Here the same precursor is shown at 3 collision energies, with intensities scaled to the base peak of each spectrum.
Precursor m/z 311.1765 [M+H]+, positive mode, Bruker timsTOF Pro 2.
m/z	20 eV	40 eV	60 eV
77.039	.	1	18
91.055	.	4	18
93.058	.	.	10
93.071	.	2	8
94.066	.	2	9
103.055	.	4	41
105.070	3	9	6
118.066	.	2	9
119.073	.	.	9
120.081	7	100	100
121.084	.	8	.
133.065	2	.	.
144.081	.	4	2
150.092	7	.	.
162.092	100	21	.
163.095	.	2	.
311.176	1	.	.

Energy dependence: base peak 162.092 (C10H12NO+) at low CE -> 120.081 (C8H10N+) at high CE.
Label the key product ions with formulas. 162.092 C10H12NO+; 120.081 C8H10N+; 103.055 C8H7+; 93.058 C6H7N+; 91.055 C7H7+; 77.039 C6H5+. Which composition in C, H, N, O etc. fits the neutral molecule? C19H22N2O2. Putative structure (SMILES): CC(=O)Nc1cccc(C(C)NC(=O)CCc2ccccc2)c1. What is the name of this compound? N-[1-(3-acetamidophenyl)ethyl]-3-phenylpropanamide.
